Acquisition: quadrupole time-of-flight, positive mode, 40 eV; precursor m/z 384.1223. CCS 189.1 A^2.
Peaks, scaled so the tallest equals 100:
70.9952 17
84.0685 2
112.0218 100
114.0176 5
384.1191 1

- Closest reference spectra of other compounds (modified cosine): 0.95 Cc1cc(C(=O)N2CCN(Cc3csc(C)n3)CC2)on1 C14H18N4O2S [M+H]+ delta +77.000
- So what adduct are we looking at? [M+H]+
- Formula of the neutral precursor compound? C15H16F3N7S
- Molecular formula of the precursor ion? C15H17F3N7S+
- Functional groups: tertiary amine; piperazine; thiazole; trifluoromethyl
- Structure, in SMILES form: Cc1nc(CN2CCN(c3ccc4nnc(C(F)(F)F)n4n3)CC2)cs1
